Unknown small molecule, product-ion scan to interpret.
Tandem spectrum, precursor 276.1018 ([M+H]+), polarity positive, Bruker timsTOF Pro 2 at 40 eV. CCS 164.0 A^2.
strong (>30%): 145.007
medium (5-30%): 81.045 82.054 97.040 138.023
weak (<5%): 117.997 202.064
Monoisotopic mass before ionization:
275.0940
State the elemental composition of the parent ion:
C10H18N3O4S+
Peak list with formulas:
145.007 C4H5N2O2S+, 138.023 C3H8NO3S+, 81.045 C4H5N2+
How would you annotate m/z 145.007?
C4H5N2O2S+
Which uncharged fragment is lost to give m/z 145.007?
C6H13NO2
Q: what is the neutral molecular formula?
C10H17N3O4S
RDBE:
4
functional_groups:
ester, sulfonamide, pyrazole
SMILES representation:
O=S(=O)(c1cnn(C)c1)N(C)C(C)C(=O)OCC
Chemical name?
ethyl 2-(N-methyl-1-methyl-1H-pyrazole-4-sulfonamido)propanoate
